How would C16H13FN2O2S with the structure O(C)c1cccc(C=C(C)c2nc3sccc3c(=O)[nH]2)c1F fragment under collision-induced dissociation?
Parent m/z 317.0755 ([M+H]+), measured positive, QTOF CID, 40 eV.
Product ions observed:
[(109.0454, 21) C7H6F+; (124.9934, 26); (126.0012, 97); (139.0561, 66); (164.0170, 24); (165.0719, 25) C10H10FO+; (177.0593, 57); (191.0279, 100) C9H7N2OS+; (192.0825, 61); (253.0435, 33) C14H9N2OS+; (254.0515, 70); (257.0310, 47); (265.0438, 43); (282.0469, 87) C15H10N2O2S+; (285.0259, 44) C15H8FNO2S+; (288.0370, 22) C14H9FN2O2S+; (297.0700, 27) C16H13N2O2S+; (300.0497, 25) C16H11FNO2S+; (301.0454, 66) C15H10FN2O2S+; (317.0760, 33) C16H14FN2O2S+]
Ion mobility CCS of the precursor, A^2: 176.1
